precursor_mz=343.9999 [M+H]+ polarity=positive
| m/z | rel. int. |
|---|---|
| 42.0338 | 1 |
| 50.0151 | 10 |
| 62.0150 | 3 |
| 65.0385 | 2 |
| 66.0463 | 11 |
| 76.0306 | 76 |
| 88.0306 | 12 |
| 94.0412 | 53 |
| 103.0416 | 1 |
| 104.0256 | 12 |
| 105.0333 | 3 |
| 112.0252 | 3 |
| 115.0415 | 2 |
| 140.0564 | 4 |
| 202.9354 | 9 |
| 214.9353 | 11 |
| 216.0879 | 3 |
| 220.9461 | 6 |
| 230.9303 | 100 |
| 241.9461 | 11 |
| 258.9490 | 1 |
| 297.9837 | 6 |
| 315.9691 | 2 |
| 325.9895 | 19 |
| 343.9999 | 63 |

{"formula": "C10H10IN5O", "precursor_ion": "C10H11IN5O+", "neutral_losses": "H2O (water) to 325.9895", "diagnostic_ions": "105.0333 = benzoyl", "smiles": "c1cccc(I)c1C(=O)Nc1nnn(CC)n1", "name": "N-(2-ethyl-2H-tetrazol-5-yl)-2-iodobenzamide", "instrument": "Orbitrap ID-X, MSn scans merged into one pseudo-MS2", "collision_energy": "stepped or merged NCE 20/30/40/60"}
